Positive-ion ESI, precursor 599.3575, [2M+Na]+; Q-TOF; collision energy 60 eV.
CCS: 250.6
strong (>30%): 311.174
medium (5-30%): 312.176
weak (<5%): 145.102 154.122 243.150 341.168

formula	C17H24N2O2
smiles	C=CCOC1CCN(C(=O)CN(C)c2ccccc2)CC1
